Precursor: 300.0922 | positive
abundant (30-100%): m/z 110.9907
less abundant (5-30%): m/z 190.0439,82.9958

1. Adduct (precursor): [M+H]+
2. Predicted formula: C14H13N5OS
3. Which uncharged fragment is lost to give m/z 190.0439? C5H6N2O
4. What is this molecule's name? N-[3-methyl-1-(6-methylpyridazin-3-yl)-1H-pyrazol-5-yl]thiophene-3-carboxamide
5. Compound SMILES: Cc1ccc(-n2nc(C)cc2NC(=O)c2ccsc2)nn1
6. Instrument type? Bruker timsTOF Pro 2
7. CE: 40 eV
8. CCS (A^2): 168.7
